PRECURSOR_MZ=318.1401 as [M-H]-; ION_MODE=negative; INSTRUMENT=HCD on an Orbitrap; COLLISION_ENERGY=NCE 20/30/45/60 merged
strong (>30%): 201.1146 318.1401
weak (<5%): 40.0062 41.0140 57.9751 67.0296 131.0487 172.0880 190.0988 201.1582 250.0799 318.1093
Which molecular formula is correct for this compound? C15H21N5OS. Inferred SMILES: COC(C)c1nsc(NCc2ccnc(N3CCCC3)c2)n1.
